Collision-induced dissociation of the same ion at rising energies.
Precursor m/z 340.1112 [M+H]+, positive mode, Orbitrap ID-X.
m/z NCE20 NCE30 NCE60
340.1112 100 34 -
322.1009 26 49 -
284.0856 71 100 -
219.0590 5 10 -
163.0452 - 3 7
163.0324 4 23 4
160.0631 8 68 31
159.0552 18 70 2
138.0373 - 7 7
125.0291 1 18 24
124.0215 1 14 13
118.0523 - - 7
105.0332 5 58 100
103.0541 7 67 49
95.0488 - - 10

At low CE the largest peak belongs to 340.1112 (C18H18N3O2S+); by high CE, 105.0332 (C7H5O+) is largest.
1. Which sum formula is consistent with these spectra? C18H17N3O2S
2. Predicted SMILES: CCC(=O)Nc1ccc(SCc2nnc(-c3ccccc3)o2)cc1
3. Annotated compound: N-(4-{[(5-PHENYL-1,3,4-OXADIAZOL-2-YL)METHYL]SULFANYL}PHENYL)PROPANAMIDE
